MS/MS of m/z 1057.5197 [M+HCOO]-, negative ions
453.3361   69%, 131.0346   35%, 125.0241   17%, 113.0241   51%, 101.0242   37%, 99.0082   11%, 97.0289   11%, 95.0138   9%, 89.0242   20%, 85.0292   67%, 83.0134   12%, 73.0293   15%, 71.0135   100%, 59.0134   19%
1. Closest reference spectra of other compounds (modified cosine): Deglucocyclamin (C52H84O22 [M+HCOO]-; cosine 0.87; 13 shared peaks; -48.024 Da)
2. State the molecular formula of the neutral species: C51H80O20
3. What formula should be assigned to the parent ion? C52H81O22-
4. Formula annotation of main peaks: 453.3361 C30H45O3-; 131.0346 C5H7O4-; 113.0241 C5H5O3-; 101.0242 C4H5O3-; 89.0242 C3H5O3-; 85.0292 C4H5O2-; 71.0135 C3H3O2-; 59.0134 C2H3O2-
5. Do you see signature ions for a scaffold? 113.0241 = hexuronic-acid or hexose ring fragment, 59.0134 = acetate or sugar cross-ring ion
6. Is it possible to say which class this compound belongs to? Terpene glycosides
7. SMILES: C=C1CCC2(C(=O)O)CCC3(C)C(=CCC4C5(C)CCC(OC6OC(COC7OCC(O)C(OC8OCC(O)C(O)C8O)C7O)C(OC7OCC(O)C(O)C7O)C(O)C6O)C(C)(C)C5CCC43C)C2C1C
8. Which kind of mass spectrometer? Orbitrap ID-X
9. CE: NCE 15/20/60 merged
